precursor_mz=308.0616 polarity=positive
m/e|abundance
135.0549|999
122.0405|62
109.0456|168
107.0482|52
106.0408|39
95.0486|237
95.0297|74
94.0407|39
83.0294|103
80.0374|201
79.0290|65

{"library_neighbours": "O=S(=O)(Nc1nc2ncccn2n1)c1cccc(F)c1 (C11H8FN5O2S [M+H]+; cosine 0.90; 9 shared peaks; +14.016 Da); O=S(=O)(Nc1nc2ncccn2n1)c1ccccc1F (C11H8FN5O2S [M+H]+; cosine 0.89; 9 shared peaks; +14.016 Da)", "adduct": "[M+H]+", "candidate_formulas": "C12H10FN5O2S (+1.3 ppm), C11H15ClFN3O2S (-4.7 ppm), C15H15ClNO2P (+4.7 ppm), C9H8F3N5O4 (+4.8 ppm); 60 CHNOPSFCl formulas within 10 ppm", "formula": "C12H10FN5O2S", "fragments": "109.0456 C7H6F+, 95.0297 C6H4F+", "diagnostic_ions": "109.0456 = fluorobenzyl", "rdbe": "10", "groups": "sulfonamide; benzene ring; pyrimidine; aryl fluoride", "smiles": "Cc1c(F)cccc1S(=O)(=O)Nc1nc2ncccn2n1", "instrument": "Bruker timsTOF Pro 2", "collision_energy": "60 eV", "ccs": "163.9"}
